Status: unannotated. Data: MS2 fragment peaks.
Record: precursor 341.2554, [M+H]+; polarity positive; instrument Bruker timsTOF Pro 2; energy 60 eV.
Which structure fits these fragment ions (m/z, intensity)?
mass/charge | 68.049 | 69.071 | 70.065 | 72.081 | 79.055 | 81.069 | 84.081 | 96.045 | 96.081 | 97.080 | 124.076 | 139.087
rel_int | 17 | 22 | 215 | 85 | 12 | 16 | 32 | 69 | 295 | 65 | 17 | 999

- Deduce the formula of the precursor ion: C17H33N4O3+
- Peak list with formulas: 139.087 C7H11N2O+; 96.081 C6H10N+; 96.045 C5H6NO+; 84.081 C5H10N+; 72.081 C4H10N+; 70.065 C4H8N+
- Loss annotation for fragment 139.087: C10H22N2O2
- Formula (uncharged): C17H32N4O3
- Predicted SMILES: CCCNC(=O)CN1CCC(NC(=O)NC2CCOC(C)C2)CC1
- Identified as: 2-(4-{[(2-methyloxan-4-yl)carbamoyl]amino}piperidin-1-yl)-N-propylacetamide
